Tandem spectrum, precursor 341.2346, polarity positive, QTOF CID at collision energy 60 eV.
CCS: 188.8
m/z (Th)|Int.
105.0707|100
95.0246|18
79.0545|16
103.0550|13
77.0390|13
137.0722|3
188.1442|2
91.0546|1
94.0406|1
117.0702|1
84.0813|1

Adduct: [M+H]+
Fragments: 137.0722 C7H9N2O+, 105.0707 C8H9+, 103.0550 C8H7+, 95.0246 C4H3N2O+, 79.0545 C6H7+, 77.0390 C6H5+
Diagnostic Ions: 77.0390 = phenyl
Formula: C20H28N4O
Rdbe: 9
Smiles: CC(C)n1ccc(C(=O)NC2CCN(CCc3ccccc3)CC2)n1
